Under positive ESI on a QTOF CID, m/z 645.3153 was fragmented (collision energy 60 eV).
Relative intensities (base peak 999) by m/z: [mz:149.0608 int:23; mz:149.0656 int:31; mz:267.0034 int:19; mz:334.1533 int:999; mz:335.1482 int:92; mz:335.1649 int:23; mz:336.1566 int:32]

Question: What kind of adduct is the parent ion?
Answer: [2M+Na]+
Question: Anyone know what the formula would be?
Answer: C18H21N3O2
Question: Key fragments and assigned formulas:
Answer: 334.1533 C18H21N3NaO2+
Question: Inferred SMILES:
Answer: NC(=O)C1CCCN(C(=O)CNc2cccc3ccccc23)C1
